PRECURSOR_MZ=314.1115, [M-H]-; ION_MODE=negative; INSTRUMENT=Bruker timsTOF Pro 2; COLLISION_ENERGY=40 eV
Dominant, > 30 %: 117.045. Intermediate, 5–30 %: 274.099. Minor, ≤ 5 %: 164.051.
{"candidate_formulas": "C17H15F2N3O (+1.5 ppm), C10H23FN3O3PS (+1.9 ppm), C7H16F3N9S (-4.3 ppm), C12H15F6N3 (+5.6 ppm), C11H26ClN3OS2 (-5.7 ppm); 44 CHNOPSFCl formulas within 10 ppm", "formula": "C17H15F2N3O", "precursor_ion": "C17H14F2N3O-", "fragments": "274.099 C17H12N3O-, 117.045 C7H5N2-", "rdbe": "11", "smiles": "CC(Cn1ncc2ccccc21)C(=O)Nc1ccc(F)cc1F", "name": "N-(2,4-difluorophenyl)-3-(1H-indazol-1-yl)-2-methylpropanamide"}
